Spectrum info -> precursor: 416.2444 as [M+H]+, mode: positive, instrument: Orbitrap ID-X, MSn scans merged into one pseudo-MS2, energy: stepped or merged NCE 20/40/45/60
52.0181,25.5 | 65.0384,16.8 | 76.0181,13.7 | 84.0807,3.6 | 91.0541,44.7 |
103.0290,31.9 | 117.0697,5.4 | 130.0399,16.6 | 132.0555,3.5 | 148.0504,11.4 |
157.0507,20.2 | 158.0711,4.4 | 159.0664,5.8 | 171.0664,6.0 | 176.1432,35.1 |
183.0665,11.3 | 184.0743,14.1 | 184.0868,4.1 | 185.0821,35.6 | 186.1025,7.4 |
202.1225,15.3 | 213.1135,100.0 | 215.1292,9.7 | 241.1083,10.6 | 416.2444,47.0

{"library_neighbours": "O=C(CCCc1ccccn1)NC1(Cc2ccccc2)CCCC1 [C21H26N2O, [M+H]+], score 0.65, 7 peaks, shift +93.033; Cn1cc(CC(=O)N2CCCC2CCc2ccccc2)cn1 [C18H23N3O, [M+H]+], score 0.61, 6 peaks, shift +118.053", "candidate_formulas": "C25H29N5O (-0.2 ppm), C22H30FN5O2 (-3.0 ppm), C16H37N3O7S (+4.6 ppm); 30 CHNOPSFCl formulas within 5 ppm", "formula": "C25H29N5O", "fragments": "213.1135 C12H13N4+, 185.0821 C10H9N4+, 176.1432 C12H18N+, 157.0507 C8H5N4+, 130.0399 C7H4N3+, 91.0541 C7H7+, 65.0384 C5H5+, 52.0181 C3H2N+", "smiles": "O=C(C1CCCN(c2cnc3nccnc3c2)C1)N1CCC(Cc2ccccc2)CC1", "name": "3-(4-BENZYLPIPERIDINE-1-CARBONYL)-1-{PYRIDO[2,3-B]PYRAZIN-7-YL}PIPERIDINE"}
